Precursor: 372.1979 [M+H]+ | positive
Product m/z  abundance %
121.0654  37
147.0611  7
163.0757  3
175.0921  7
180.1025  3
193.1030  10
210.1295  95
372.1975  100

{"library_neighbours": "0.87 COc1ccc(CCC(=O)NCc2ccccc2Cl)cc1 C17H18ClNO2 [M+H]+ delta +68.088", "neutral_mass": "371.1897", "formula": "C22H26FNO3", "fragments": "210.1295 C12H17FNO+, 193.1030 C12H14FO+, 175.0921 C12H12F+, 163.0757 C10H11O2+, 147.0611 C10H8F+", "groups": "amide, methoxy, benzene ring, aryl fluoride", "smiles": "COc1ccc(CCC(=O)NCC2(c3cccc(F)c3)CCOCC2)cc1", "instrument": "Bruker timsTOF Pro 2", "collision_energy": "20 eV", "ccs": "187.7"}
